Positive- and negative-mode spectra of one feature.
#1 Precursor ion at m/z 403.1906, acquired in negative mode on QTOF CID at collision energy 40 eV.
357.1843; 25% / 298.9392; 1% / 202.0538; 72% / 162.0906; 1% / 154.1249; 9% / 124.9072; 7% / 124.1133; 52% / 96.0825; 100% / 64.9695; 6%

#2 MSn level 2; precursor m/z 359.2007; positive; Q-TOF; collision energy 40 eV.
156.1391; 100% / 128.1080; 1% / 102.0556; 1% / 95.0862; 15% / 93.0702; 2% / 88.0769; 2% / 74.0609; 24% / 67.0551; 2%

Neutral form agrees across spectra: 358.1924 from 403.1906 as [M+HCOO]-, 358.1934 from 359.2007 as [M+H]+.
formula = C17H30N2O4S
fragments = from the [M+HCOO]- precursor, 357.1843 C17H29N2O4S-; 202.0538 C8H12NO3S-; 154.1249 C9H16NO-; 124.1133 C8H14N-; 96.0825 C6H10N-
smiles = O=C(NCCC1CCS(=O)(=O)CC1)N1CCOCC(C2CCC2)C1
name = 6-cyclobutyl-N-[2-(1,1-dioxo-1lambda6-thian-4-yl)ethyl]-1,4-oxazepane-4-carboxamide
